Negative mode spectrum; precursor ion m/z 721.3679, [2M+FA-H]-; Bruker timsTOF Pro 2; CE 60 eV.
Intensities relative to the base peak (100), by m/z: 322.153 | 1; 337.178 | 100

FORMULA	C18H22N6O
